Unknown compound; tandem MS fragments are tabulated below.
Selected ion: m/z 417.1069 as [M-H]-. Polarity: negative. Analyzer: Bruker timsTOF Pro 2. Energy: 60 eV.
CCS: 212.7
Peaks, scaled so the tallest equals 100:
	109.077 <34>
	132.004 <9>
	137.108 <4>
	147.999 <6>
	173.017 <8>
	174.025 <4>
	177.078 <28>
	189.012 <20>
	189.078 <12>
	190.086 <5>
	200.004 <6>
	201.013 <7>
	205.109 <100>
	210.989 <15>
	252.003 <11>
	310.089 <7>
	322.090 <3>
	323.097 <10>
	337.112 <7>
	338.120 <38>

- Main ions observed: 338.120 C18H18N4OS-, 337.112 C18H17N4OS-, 323.097 C17H15N4OS-, 252.003 C10H8N2O2S2-, 201.013 C10H5N2OS-, 137.108 C8H13N2-, 109.077 C6H9N2-
- Interpret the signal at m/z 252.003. C10H8N2O2S2-
- m/z 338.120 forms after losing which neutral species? CH3O2S
- Neutral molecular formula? C19H22N4O3S2
- Count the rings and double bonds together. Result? 11
- Identify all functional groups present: amide, benzene ring, pyrazole, thiazole
- Structure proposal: c1(-c2csc(NC(=O)c3cc(C(C)C)nn3CC)n2)ccc(S(C)(=O)=O)cc1
